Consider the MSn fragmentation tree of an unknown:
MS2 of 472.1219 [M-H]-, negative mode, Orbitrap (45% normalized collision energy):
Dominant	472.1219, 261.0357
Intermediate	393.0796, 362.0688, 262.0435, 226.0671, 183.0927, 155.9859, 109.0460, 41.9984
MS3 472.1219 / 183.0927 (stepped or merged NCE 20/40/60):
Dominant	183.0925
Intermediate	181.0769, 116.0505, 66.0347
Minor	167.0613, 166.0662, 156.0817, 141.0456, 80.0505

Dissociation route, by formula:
C27H20ClFN3O2-, minus C15H9ClFNO2 gives C12H11N2-
1. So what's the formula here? C27H21ClFN3O2
2. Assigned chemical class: Benzene and substituted derivatives / Anilides
3. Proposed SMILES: Cc1ccc(F)cc1C(=O)Nc1ccc(C(=O)N2Cc3cccn3Cc3ccccc32)c(Cl)c1
4. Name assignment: Lixivaptan
